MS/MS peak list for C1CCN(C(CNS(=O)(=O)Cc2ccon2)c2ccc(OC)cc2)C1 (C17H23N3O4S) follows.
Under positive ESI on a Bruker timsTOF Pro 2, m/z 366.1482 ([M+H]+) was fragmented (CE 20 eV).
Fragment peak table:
          MZ    Intensity
=========================
     72.0809           23
    149.0840           81
    202.0863            2
    214.0867            9
    231.1135          100
    366.1485           14
CCS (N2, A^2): 181.6
